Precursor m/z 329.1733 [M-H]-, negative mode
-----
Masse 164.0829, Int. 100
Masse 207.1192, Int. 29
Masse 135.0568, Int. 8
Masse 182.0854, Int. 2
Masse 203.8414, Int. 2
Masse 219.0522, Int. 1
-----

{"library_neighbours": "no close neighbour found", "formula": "C16H22N6O2", "fragments": "164.0829 C8H10N3O-; 135.0568 C7H7N2O-", "groups": "amide, pyrrolidine, pyrazole, pyrimidine", "smiles": "CN(C)c1nc(O)cc(C2CCN(C(=O)Cc3ccnn3C)C2)n1", "instrument": "Bruker timsTOF Pro 2", "collision_energy": "60 eV", "ccs": "195.2"}
